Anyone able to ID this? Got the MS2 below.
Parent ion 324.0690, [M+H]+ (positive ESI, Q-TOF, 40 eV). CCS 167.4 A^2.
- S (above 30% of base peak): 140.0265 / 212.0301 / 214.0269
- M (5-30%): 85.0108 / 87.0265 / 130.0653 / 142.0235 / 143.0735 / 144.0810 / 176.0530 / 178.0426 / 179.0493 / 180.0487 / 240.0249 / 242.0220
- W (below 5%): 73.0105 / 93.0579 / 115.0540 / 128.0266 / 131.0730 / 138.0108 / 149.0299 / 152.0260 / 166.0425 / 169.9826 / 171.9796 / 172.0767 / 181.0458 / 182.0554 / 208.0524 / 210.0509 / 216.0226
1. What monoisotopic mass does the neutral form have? 323.0608
2. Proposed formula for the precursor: C13H15ClN5OS+
3. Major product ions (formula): 212.0301 C10H11ClNS+; 176.0530 C10H10NS+; 140.0265 C7H7ClN+
4. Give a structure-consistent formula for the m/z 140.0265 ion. C7H7ClN+
5. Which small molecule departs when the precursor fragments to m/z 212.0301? C3H4N4O
6. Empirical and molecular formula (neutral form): C13H14ClN5OS
7. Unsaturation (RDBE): 9
8. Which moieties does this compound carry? lactam, thioether, benzene ring, aryl chloride
9. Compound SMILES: Cn1nnnc1SC1CCCN(c2ccccc2Cl)C1=O
